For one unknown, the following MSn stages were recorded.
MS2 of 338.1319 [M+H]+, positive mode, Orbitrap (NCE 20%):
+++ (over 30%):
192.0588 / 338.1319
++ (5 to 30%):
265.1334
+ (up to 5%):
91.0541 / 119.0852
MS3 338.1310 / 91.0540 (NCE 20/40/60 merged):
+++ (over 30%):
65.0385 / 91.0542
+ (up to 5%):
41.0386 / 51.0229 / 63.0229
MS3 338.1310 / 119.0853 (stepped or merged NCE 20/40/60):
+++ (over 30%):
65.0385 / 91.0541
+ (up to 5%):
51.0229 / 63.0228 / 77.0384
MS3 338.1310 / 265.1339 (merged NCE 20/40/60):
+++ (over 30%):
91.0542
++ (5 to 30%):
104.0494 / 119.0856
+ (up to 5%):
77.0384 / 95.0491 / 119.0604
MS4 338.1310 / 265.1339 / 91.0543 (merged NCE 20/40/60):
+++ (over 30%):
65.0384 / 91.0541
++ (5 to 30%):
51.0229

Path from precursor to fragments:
C19H20N3OS+, minus C12H13N3OS gives C7H7+
C19H20N3OS+, minus C10H9N3OS gives C9H11+
FORMULA	C19H19N3OS
SMILES	CCC(C(=O)N(C)c1nnc(-c2ccccc2)s1)c1ccccc1
NAME	N-methyl-2-phenyl-N-(5-phenyl-1,3,4-thiadiazol-2-yl)butanamide
